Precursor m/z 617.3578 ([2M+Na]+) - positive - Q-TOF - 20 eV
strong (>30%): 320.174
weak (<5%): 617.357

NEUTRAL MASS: 297.1841
FORMULA: C18H23N3O
FRAGMENTS: 320.174 C18H23N3NaO+
